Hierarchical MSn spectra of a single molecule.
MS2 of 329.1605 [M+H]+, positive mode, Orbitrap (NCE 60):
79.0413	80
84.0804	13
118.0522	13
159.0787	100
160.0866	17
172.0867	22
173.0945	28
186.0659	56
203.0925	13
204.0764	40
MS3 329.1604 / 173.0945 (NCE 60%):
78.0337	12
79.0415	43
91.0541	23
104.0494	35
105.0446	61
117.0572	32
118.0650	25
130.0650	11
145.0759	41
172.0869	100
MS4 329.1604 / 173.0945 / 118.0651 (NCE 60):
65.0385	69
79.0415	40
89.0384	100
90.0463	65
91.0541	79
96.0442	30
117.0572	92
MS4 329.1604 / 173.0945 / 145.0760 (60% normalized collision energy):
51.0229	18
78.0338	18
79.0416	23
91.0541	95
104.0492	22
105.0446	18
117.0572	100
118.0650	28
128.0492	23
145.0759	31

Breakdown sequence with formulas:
C17H21N4O3+, minus C7H10NO3 gives C10H11N3+, minus C2H3N2 gives C8H8N+
C17H21N4O3+, minus C7H10NO3 gives C10H11N3+, minus CH2N gives C9H9N2+
Question: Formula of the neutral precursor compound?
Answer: C17H20N4O3
Question: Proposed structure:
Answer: Cn1nc(-c2ccncc2)cc1C(=O)N1CCCCC1CC(=O)O
